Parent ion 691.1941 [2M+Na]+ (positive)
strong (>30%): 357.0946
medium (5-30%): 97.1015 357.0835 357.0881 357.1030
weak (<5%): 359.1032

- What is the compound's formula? C16H13F3N4O
- Predicted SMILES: CC(NC(=O)c1ccc2nncn2c1)c1cccc(C(F)(F)F)c1
- MS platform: Bruker timsTOF Pro 2
- Which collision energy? stepped 20/40/60 eV
- CCS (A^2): 290.1
